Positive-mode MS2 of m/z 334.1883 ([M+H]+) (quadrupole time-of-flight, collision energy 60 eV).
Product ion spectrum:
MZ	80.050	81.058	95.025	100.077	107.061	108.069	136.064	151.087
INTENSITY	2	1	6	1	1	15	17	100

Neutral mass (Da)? 333.1801. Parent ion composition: C16H24N5O3+. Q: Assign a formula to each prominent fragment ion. 151.087 C8H11N2O+, 108.069 C6H8N2+, 95.025 C4H3N2O+. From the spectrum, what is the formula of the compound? C16H23N5O3. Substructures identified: amide; methoxy; pyrrolidine; pyrazole. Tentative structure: C1(c2nc(C)no2)CC(OC)CN1C(=O)c1cc(C(C)(C)C)n[nH]1.
